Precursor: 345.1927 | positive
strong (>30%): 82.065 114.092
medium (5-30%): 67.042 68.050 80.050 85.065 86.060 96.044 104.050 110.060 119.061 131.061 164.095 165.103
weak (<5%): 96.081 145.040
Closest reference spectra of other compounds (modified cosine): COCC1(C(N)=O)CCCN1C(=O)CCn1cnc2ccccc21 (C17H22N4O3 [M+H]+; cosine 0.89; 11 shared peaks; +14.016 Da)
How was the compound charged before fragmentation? [M+H]+
Formula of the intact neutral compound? C18H24N4O3
Annotated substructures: amide, methoxy, benzene ring, pyrrolidine, imidazole
Proposed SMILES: CNC(=O)C1(COC)CCCN1C(=O)CCn1cnc2ccccc21
Which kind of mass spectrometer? Bruker timsTOF Pro 2
Which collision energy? 60 eV
CCS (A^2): 178.8
